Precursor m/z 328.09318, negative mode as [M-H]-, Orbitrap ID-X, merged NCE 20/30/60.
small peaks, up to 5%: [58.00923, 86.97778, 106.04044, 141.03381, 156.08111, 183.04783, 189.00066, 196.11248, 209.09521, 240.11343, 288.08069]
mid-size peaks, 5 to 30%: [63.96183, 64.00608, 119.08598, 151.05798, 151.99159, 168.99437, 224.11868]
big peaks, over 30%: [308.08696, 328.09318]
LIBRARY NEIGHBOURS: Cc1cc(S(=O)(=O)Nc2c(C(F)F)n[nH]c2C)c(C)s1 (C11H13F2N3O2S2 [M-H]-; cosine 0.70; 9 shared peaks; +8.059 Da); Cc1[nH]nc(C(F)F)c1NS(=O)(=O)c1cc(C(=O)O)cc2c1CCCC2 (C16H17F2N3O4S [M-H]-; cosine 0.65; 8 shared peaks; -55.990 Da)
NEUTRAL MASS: 329.1010
CANDIDATE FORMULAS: C14H17F2N3O2S (-1.5 ppm), C15H21FNO2PS (-3.1 ppm), C15H18F2NO3P (+3.7 ppm), C10H20ClN3O7 (+4.5 ppm), C9H21ClN5O4P (-4.6 ppm); 26 CHNOPSFCl formulas within 5 ppm
FORMULA: C14H17F2N3O2S
FRAGMENTS: 308.08696 C14H15FN3O2S-, 119.08598 C9H11-, 63.96183 O2S-
RDBE: 7
SMILES: Cc1cc(C)c(S(=O)(=O)Nc2c(C(F)F)n[nH]c2C)c(C)c1
